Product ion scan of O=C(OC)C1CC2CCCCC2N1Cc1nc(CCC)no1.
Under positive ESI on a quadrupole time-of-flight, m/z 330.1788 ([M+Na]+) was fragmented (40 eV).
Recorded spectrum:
69.0343	43 [C4H5O+]
77.0399	23 [C6H5+]
88.0391	275 [C3H6NO2+]
93.0675	25
96.0502	26
102.0563	302 [C4H8NO2+]
107.0863	39 [C8H11+]
109.0997	30
111.1182	40 [C8H15+]
114.0560	43 [C5H8NO2+]
134.0969	30 [C9H12N+]
136.1107	219 [C7H15NNa+]
166.0512	23
168.1367	655
196.1334	999 [C11H18NO2+]
197.0760	39
218.1118	44
